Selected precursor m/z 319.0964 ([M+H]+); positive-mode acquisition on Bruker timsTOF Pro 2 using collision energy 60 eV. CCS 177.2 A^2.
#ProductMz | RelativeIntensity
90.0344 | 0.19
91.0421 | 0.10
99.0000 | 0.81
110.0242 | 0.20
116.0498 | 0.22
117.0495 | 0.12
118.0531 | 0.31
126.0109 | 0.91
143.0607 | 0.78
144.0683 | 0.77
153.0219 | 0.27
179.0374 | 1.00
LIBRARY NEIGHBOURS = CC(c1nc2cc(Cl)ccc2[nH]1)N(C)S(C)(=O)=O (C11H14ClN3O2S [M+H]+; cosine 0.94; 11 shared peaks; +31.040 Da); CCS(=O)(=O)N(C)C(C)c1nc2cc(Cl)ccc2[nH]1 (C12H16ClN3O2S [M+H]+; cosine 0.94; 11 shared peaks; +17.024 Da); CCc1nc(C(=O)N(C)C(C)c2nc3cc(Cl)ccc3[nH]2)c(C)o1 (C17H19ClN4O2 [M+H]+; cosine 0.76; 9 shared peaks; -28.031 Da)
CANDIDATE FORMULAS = C15H15ClN4O2 (+2.4 ppm), C11H8F2N10 (-3.2 ppm), C8H9F3N10O (-6.8 ppm), C8H11F5N6O2 (+8.7 ppm); 75 CHNOPSFCl formulas within 10 ppm
FORMULA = C15H15ClN4O2
PRECURSOR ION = C15H16ClN4O2+
FRAGMENTS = 179.0374 C9H8ClN2+, 153.0219 C7H6ClN2+, 144.0683 C9H8N2+, 143.0607 C9H7N2+, 118.0531 C7H6N2+, 110.0242 C5H4NO2+
NAME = N-[1-(5-chloro-1H-1,3-benzodiazol-2-yl)ethyl]-N,2-dimethyl-1,3-oxazole-4-carboxamide
SMILES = Cc1nc(C(=O)N(C)C(C)c2nc3cc(Cl)ccc3[nH]2)co1
